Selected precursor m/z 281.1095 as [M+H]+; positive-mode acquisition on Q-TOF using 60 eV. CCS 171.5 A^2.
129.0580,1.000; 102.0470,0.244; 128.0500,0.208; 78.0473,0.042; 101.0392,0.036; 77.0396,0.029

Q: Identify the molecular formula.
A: C17H13FN2O
Q: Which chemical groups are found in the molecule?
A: amide, benzene ring, pyridine, aryl fluoride
Q: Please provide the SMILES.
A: Cc1ccc(F)c(NC(=O)c2ccc3ncccc3c2)c1
